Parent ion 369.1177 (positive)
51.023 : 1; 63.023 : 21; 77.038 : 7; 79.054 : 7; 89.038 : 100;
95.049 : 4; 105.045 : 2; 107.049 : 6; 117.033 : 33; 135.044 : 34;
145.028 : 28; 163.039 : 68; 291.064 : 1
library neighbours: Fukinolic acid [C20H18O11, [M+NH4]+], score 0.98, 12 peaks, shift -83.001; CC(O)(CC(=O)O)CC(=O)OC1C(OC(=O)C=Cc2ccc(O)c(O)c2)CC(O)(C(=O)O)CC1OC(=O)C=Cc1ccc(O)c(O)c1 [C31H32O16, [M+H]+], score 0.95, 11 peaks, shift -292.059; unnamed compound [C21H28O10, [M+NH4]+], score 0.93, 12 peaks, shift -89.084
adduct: [M+H]+
formula: C17H20O9
fragments: 163.039 C9H7O3+; 145.028 C9H5O2+; 135.044 C8H7O2+; 117.033 C8H5O+; 89.038 C7H5+
rdbe: 8
class: Organic oxygen compounds > Organooxygen compounds > Alcohols and polyols
np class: Shikimates and Phenylpropanoids > Phenylpropanoids (C6-C3) > Cinnamic acids and derivatives
smiles: COC(=O)C1(O)CC(O)C(O)C(OC(=O)C=Cc2ccc(O)c(O)c2)C1
instrument: Orbitrap ID-X, MSn scans merged into one pseudo-MS2
collision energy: merged NCE 15/20/40/60
